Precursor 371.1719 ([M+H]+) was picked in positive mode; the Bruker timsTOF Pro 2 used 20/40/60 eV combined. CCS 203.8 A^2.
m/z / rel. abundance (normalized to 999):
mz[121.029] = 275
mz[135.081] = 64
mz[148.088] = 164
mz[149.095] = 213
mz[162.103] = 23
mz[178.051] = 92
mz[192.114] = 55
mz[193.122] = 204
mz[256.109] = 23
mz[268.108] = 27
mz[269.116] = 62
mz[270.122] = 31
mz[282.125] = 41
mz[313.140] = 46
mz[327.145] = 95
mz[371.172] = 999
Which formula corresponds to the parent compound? C19H22N4O4
Detected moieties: amide; aniline nitrogen; benzene ring; pyridine; morpholine
Deduced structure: Cc1nc(N2CCOCC2)ccc1NC(=O)c1ccc(OCC(N)=O)cc1
